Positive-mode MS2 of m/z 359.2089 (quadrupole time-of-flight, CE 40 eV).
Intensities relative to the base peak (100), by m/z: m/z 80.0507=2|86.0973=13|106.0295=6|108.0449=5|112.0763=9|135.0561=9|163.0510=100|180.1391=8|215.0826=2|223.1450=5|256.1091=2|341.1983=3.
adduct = [M+H]+
formula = C19H26N4O3
smiles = CNC(=O)c1ccc(C(=O)NC2CCC(C(=O)N3CCCCC3)C2)cn1
